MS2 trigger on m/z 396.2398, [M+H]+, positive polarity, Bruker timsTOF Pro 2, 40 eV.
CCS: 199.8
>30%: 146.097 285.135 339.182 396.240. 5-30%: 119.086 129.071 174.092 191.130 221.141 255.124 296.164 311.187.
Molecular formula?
C22H29N5O2
2D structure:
N(C(=O)c1ccc(CN(C)c2cc(N3CCCC(CO)C3)ncn2)cc1)C1CC1
